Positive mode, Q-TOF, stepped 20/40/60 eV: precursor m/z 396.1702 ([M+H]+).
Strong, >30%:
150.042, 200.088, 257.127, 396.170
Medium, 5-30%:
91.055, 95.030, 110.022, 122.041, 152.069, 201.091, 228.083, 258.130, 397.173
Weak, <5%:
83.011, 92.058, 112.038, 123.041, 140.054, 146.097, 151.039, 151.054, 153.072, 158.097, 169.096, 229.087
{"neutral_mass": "395.1621", "fragments": "152.069 C6H9F3N+, 150.042 C5H5F3N2+, 91.055 C7H7+", "formula": "C20H21F4N3O", "smiles": "FC(F)(F)CN1CCC(NC(C(=O)Nc2ccc(F)cc2)c2ccccc2)C1"}
